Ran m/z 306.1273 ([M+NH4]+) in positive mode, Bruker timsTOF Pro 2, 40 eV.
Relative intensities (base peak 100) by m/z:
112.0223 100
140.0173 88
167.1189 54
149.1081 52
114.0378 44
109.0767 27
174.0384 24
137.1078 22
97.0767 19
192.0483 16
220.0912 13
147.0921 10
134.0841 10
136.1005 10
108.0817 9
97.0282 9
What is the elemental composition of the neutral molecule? C15H16N2O2S. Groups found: amide, phenol, thioether, benzene ring, pyridine. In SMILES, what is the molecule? Cc1cc(O)ccc1NC(=O)CCSc1ccccn1.
